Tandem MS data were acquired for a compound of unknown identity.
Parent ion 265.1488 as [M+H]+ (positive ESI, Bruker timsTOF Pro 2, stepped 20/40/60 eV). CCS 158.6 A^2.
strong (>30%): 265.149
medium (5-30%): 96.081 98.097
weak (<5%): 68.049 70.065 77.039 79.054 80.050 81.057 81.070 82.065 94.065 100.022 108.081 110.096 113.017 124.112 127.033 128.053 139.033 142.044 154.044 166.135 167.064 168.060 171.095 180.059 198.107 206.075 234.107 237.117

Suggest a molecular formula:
C13H20N4S
Which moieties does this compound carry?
tertiary amine, aniline nitrogen, pyrrolidine
Structure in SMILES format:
CN1C2CCC1CN(c1nc(C3CC3)ns1)CC2
